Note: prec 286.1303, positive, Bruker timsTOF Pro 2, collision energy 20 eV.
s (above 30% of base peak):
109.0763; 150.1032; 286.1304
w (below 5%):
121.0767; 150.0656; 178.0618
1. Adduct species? [M+H]+
2. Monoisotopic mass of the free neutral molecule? 285.1226
3. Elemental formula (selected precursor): C14H16N5O2+
4. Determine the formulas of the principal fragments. 150.1032 C8H12N3+, 109.0763 C6H9N2+
5. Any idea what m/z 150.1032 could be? C8H12N3+
6. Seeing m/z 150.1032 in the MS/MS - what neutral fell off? C6H4N2O2
7. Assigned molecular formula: C14H15N5O2
8. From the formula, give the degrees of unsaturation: 10
9. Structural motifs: tertiary amine; furan; imidazole
10. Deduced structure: n1cn(C)c2c1CN(Cc1nc(-c3ccoc3)no1)CC2
